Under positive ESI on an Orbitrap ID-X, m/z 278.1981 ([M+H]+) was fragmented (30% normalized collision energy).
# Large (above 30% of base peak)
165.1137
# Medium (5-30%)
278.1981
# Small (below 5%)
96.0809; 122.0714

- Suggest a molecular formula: C14H23N5O
- Predicted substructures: amide; tertiary amine; piperidine
- Report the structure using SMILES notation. O=C(CN1CCC(c2ncn[nH]2)CC1)N1CCCCC1
